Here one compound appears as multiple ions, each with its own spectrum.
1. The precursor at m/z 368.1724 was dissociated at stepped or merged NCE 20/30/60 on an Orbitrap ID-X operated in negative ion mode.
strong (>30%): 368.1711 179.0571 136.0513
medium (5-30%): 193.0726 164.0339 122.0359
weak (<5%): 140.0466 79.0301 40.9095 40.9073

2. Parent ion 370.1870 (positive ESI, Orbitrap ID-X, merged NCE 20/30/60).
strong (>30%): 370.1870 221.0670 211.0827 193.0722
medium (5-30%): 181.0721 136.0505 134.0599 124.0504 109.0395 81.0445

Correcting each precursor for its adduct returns 369.1797 from 368.1724 as [M-H]-; 369.1797 from 370.1870 as [M+H]+.
Q: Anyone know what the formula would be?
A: C19H23N5O3
Q: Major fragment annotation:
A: from the [M+H]+ precursor, 221.0670 C9H9N4O3+; 193.0722 C8H9N4O2+; 181.0721 C7H9N4O2+; 134.0599 C8H8NO+
Q: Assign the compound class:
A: Organoheterocyclic compounds > Imidazopyrimidines > Purines and purine derivatives
Q: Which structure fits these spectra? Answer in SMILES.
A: CCC(C)c1ccc(NC(=O)Cn2cnc3c2c(=O)n(C)c(=O)n3C)cc1
